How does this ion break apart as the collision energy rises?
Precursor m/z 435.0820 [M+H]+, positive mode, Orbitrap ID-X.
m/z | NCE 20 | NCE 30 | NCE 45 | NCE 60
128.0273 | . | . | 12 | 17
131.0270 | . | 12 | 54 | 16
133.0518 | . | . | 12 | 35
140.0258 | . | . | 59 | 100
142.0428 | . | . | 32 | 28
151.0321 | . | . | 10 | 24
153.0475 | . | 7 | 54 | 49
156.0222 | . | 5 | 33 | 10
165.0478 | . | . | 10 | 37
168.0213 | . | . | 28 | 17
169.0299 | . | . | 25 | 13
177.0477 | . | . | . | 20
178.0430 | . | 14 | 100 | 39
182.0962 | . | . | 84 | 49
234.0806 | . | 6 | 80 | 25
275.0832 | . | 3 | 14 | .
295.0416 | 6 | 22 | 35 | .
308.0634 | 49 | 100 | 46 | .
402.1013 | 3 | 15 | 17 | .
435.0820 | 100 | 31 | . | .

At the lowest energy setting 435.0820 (C18H20ClN6OS2+) is the base peak; at the highest, 140.0258 (C7H7ClN+) is.
Q: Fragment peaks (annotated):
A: 308.0634 C12H14N5OS2+; 295.0416 C12H12ClN4OS+; 234.0806 C10H12N5S+; 168.0213 C8H7ClNO+; 156.0222 C5H6N3OS+; 153.0475 C7H9N2S+; 151.0321 C7H7N2S+; 142.0428 C5H8N3S+
Q: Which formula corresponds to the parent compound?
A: C18H19ClN6OS2
Q: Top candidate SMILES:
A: Cc1cc(C)nc(SCc2nnc(SCC(=O)Nc3cccc(Cl)c3)n2C)n1
